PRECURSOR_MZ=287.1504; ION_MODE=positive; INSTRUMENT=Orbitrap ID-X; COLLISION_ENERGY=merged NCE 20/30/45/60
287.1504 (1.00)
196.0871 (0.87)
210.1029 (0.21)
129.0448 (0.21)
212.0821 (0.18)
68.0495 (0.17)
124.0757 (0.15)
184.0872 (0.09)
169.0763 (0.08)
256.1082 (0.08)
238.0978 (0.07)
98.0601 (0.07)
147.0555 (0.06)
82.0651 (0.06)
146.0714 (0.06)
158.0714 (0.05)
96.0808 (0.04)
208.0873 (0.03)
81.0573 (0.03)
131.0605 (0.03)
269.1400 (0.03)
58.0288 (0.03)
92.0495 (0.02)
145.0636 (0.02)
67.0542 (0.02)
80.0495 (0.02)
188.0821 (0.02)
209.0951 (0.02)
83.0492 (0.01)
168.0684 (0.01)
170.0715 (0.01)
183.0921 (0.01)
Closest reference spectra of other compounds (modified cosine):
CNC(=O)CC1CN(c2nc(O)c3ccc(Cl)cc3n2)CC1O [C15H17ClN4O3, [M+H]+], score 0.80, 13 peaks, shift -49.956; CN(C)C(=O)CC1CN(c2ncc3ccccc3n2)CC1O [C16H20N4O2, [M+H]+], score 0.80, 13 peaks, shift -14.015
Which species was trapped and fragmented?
[M+H]+
Identify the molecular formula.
C15H18N4O2
Product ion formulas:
212.0821 C12H10N3O+, 210.1029 C13H12N3+, 196.0871 C12H10N3+, 184.0872 C11H10N3+, 169.0763 C11H9N2+, 129.0448 C8H5N2+, 124.0757 C7H10NO+, 68.0495 C4H6N+
What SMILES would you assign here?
C1C(O)C(CC(=O)NC)CN1c1ncc2ccccc2n1
